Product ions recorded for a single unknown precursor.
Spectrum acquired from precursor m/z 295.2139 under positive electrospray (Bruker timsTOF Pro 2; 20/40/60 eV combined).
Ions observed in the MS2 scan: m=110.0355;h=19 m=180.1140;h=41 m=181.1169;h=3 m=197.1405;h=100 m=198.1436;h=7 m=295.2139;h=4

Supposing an [M+H]+ ion, M works out to 295.2139 - 1.0073 = 294.2066 Da.
10 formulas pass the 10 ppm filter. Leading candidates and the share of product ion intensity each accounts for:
C12H27FN4O3 -0.3 ppm, 94%
C8H26N10S +1.2 ppm, 83%
C13H31N2O3P -2.1 ppm, 94%
C15H26N4O2 +3.6 ppm, 94%
C8H23FN10O +8.8 ppm, 87%
Fragment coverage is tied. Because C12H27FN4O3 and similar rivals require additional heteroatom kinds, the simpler C15H26N4O2 is chosen (+3.6 ppm; RDBE 5).
Reading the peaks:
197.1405 C9H17N4O+, loss of C6H10O
180.1140 C9H14N3O+, loss of C6H13NO
110.0355 C4H4N3O+, loss of C11H23NO
The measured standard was 3-[1-(3-methylbutyl)-1H-pyrazol-3-yl]-1-(4-methyloxan-4-yl)urea (C15H26N4O2), SMILES CC(C)CCn1ccc(NC(=O)NC2(C)CCOCC2)n1.
